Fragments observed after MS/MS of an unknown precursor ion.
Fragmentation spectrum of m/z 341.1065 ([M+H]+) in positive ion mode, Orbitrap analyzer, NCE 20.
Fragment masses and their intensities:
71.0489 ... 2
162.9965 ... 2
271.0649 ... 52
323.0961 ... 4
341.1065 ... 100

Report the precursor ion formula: C17H17N4O2S+. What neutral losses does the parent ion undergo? H2O (water) to 323.0961. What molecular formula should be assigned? C17H16N4O2S. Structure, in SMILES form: CCCC(=O)Nc1ccc(NC(=O)c2ccc3nsnc3c2)cc1.
